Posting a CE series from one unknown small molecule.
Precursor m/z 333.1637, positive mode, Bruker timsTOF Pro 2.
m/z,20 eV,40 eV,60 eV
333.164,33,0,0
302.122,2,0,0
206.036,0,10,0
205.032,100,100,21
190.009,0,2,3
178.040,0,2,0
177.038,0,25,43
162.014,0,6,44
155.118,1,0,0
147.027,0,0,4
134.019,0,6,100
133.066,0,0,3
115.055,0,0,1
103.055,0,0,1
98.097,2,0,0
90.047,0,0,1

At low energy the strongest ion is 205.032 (C11H9O2S+), but at high energy 134.019 (C8H6S+) outgrows it.
1. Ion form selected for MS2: [M+H]+
2. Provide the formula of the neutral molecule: C18H24N2O2S
3. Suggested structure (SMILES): CNCC1CCN(C(=O)c2sc3ccc(OC)cc3c2C)CC1
